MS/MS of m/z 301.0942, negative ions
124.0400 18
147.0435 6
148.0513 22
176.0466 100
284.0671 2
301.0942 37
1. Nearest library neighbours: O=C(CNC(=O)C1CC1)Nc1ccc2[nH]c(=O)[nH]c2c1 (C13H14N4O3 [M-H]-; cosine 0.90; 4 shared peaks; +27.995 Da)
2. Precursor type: [M-H]-
3. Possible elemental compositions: C14H14N4O4 (-0.1 ppm), C11H18ClF3N2O2 (+1.9 ppm), C8H20Cl2N6O2 (-3.3 ppm), C12H21F3OS2 (+9.5 ppm); 48 CHNOPSFCl formulas within 10 ppm
4. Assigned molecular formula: C14H14N4O4
5. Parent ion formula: C14H13N4O4-
6. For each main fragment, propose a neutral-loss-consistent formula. 176.0466 C8H6N3O2-; 148.0513 C7H6N3O-; 124.0400 C6H6NO2-
7. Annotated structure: c12cc3[nH]c(NC(=O)C4CCC4C(N)=O)nc3cc1OCO2
8. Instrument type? Bruker timsTOF Pro 2
9. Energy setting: 20 eV
10. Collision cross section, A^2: 182.1
